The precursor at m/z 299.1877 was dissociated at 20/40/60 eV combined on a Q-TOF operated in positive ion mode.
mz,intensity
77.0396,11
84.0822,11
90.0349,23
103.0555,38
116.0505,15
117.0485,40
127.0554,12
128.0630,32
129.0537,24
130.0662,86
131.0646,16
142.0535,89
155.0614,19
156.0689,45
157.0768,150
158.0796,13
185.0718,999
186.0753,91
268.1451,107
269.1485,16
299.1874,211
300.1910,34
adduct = [M+H]+
neutral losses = CH5N (methylamine) to 268.1451
formula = C17H22N4O
smiles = c1c(C)cnn1-c1ccc(C(=O)N2CCCC(NC)C2)cc1
name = N-methyl-1-[4-(4-methyl-1H-pyrazol-1-yl)benzoyl]piperidin-3-amine
